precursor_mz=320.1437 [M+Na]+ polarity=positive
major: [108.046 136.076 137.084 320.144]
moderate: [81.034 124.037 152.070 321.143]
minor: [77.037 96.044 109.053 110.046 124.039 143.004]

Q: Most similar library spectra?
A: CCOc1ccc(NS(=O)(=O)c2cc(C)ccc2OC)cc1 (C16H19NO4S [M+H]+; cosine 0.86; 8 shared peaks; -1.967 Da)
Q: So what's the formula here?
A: C16H21F2NO2
Q: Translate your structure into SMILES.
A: COCCC1(CNC(=O)c2cc(F)ccc2F)CCCC1
Q: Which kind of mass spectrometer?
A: Bruker timsTOF Pro 2
Q: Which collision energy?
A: 20/40/60 eV combined
Q: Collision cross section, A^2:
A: 175.0
